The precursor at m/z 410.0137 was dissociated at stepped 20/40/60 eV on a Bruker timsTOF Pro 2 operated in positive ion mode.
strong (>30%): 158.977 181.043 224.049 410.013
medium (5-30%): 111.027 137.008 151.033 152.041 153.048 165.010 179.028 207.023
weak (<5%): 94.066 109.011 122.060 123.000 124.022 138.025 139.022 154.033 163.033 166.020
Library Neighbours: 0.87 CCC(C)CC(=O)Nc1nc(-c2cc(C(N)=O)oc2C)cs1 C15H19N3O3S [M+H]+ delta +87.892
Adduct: [M+H]+
Neutral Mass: 409.0055
Formula: C17H13Cl2N3O3S
Fragments: 181.043 C8H9N2OS+; 179.028 C8H7N2OS+; 163.033 C8H7N2S+; 158.977 C7H5Cl2+; 153.048 C7H9N2S+; 152.041 C7H8N2S+; 151.033 C7H7N2S+
Smiles: Cc1oc(C(N)=O)cc1-c1csc(NC(=O)Cc2ccc(Cl)c(Cl)c2)n1
